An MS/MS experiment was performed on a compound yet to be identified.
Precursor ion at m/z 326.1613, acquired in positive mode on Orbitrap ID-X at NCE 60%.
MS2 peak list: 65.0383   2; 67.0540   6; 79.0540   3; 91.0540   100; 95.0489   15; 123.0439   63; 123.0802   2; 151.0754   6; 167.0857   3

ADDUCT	[M+H]+
FORMULA	C17H19N5O2
NAME	N-[2-(benzyloxy)-3-ethoxybenzyl]-1H-tetrazol-5-amine
SMILES	CCOc1cccc(CNc2nn[nH]n2)c1OCc1ccccc1
